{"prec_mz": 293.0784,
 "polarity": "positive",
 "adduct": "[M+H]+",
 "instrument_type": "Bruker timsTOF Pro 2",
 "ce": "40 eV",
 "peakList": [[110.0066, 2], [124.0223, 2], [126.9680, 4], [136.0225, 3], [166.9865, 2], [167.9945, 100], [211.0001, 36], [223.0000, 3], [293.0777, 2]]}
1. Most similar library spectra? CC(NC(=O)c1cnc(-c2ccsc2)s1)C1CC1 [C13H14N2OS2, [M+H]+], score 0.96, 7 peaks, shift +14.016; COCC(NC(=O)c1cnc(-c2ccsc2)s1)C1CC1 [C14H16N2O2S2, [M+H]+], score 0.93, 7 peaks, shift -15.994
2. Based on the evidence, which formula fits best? C14H16N2OS2
3. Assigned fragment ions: 211.0001 C8H7N2OS2+, 167.9945 C7H6NS2+
4. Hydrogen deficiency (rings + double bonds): 8
5. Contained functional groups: amide; thiophene; thiazole
6. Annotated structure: CCC1(CNC(=O)c2cnc(-c3ccsc3)s2)CC1
